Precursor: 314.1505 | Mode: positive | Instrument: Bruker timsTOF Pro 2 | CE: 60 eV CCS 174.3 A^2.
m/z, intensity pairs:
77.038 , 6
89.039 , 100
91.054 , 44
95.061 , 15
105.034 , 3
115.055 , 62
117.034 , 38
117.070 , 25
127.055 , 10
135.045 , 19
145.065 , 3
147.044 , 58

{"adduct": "[M+H-H2O]+", "candidate_formulas": "C17H27ClFNS (+0.3 ppm), C17H21N3O4 (+1.8 ppm), C10H18F5N7 (-1.8 ppm), C13H27ClFNO5 (-7.2 ppm), C14H25N3O4S (-8.4 ppm); 44 CHNOPSFCl formulas within 10 ppm", "formula": "C17H21N3O4", "fragments": "147.044 C9H7O2+; 117.034 C8H5O+; 115.055 C9H7+; 91.054 C7H7+; 89.039 C7H5+", "smiles": "CCOc1cc(C(=O)N2CCOC(c3nnc(C)o3)C2)ccc1C"}
